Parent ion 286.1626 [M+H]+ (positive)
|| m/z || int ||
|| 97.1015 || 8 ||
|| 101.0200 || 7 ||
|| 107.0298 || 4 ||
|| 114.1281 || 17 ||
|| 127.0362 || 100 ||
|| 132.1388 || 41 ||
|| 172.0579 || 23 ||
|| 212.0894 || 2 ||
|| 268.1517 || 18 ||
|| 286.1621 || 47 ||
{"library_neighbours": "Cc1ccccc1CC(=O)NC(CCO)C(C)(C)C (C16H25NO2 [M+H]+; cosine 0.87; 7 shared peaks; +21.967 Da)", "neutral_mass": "285.1540", "candidate_formulas": "C15H21F2NO2 (+4.5 ppm), C9H24ClN5O3 (-5.1 ppm), C18H20FNO (+8.5 ppm); 15 CHNOPSFCl formulas within 10 ppm", "formula": "C15H21F2NO2", "rdbe": "5", "smiles": "CC(C)(C)CC(CO)NC(=O)Cc1ccc(F)c(F)c1", "instrument": "Bruker timsTOF Pro 2", "collision_energy": "20/40/60 eV combined", "ccs": "165.5"}
